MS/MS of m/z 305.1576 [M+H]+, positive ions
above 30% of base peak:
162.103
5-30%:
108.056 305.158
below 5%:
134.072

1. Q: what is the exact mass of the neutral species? 304.1500
2. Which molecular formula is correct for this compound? C16H18F2N4
3. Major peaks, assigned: 162.103 C9H12N3+, 108.056 C5H6N3+
4. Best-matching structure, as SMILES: Fc1ccc(F)c(CNC2CCN(c3ncccn3)CC2)c1
5. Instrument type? Bruker timsTOF Pro 2
6. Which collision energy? 20 eV
7. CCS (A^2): 169.3
